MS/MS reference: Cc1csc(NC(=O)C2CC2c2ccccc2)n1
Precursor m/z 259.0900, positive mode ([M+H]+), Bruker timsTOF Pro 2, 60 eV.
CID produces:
65.0390 / 33 | 73.0115 / 116 | 75.0237 / 31 | 77.0392 / 239 | 88.0221 / 98 | 89.0395 / 21 | 91.0551 / 706 | 101.0397 / 100 | 115.0335 / 332 | 115.0553 / 855 | 117.0708 / 167 | 126.0473 / 149 | 127.0554 / 999 | 144.0579 / 42
